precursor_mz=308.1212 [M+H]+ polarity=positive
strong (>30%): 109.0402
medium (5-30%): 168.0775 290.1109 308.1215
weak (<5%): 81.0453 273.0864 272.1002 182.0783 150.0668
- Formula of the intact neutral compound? C15H15F2N3O2
- Assign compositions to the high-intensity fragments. 290.1109 C15H14F2N3O+, 168.0775 C7H10N3O2+
- What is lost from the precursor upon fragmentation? H2O (water) to 290.1109
- Which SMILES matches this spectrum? Cn1cnc(C(=O)N2CC(O)CC2c2cc(F)ccc2F)c1
- Instrument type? Bruker timsTOF Pro 2
- Energy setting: 20/40/60 eV combined
- CCS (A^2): 164.7
